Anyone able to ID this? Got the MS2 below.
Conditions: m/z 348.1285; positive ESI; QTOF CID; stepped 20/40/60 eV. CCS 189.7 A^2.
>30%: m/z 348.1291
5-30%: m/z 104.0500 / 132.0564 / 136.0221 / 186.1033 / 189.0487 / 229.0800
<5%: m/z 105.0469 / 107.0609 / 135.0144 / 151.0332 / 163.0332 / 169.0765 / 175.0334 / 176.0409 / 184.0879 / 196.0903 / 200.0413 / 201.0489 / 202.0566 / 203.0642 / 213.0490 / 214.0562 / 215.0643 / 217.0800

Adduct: [M+H]+
Formula: C19H17N5S
Smiles: N#Cc1cccnc1N1CCC(c2nc(-c3ccncc3)cs2)CC1
